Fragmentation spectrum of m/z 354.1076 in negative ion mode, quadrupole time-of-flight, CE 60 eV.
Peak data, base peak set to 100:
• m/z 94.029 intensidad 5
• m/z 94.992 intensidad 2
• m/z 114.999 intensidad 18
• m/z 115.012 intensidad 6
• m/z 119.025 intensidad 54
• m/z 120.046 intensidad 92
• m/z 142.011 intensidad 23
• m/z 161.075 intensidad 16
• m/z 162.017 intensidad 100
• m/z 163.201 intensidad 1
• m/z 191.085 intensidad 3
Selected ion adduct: [M-H]-. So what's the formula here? C16H16F3N3O3. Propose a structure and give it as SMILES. CC(C)(COc1ccc(C(F)(F)F)cn1)NC(=O)c1ccc(O)nc1.
